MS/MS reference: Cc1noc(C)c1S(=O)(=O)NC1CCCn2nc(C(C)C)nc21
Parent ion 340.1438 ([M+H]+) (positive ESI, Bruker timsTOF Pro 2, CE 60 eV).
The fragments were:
# dominant [>30%]
68.050 [C4H6N+] 164.118 [C9H14N3+]
# intermediate [5-30%]
122.072 [C6H8N3+] 70.066 [C4H8N+] 112.087 [C5H10N3+] 97.077 117.996 [C3H4NO2S+] 152.119 [C8H14N3+] 95.061 [C5H7N2+] 111.067 148.087 [C8H10N3+] 179.130 [C9H15N4+] 110.071 [C5H8N3+] 94.065 125.095
# minor [<5%]
149.094 97.065 137.084 [C6H9N4+] 96.056 [C4H6N3+] 151.098 [C7H11N4+]
